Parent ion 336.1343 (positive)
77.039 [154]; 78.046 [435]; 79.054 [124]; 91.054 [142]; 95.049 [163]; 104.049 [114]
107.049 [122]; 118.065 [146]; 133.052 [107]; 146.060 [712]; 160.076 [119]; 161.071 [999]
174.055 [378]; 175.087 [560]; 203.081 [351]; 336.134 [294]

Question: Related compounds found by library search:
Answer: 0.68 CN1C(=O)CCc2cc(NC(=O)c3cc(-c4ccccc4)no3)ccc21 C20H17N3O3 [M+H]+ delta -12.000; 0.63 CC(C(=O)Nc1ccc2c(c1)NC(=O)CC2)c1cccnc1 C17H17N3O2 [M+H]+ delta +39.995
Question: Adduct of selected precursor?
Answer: [M+H]+
Question: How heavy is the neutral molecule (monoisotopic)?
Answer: 335.1270
Question: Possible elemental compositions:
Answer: C19H17N3O3 (+0.1 ppm), C12H17N9OS (-2.0 ppm), C8H20ClF2N7O3 (-4.2 ppm); 28 CHNOPSFCl formulas within 5 ppm
Question: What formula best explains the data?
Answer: C19H17N3O3
Question: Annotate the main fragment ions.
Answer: 203.081 C11H11N2O2+, 175.087 C10H11N2O+, 174.055 C10H8NO2+, 161.071 C9H9N2O+, 146.060 C9H8NO+, 95.049 C6H7O+, 78.046 C6H6+, 77.039 C6H5+
Question: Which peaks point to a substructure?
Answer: 77.039 = phenyl
Question: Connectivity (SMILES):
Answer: COc1ccccc1-c1cc(CNc2nc3cc(C)ccc3o2)on1
Question: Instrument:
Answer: Orbitrap ID-X, MSn scans merged into one pseudo-MS2
Question: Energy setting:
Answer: merged NCE 20/30/40/60
